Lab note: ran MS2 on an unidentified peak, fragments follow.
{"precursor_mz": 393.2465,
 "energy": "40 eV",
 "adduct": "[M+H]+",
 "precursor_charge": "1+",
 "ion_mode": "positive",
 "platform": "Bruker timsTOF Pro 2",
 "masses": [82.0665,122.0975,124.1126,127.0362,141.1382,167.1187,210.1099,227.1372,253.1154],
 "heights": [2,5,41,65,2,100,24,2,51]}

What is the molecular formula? C21H30F2N4O. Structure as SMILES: N1(C2CC2)CCC(NC(=O)NC2CCN(Cc3ccc(F)c(F)c3)CC2)CC1.
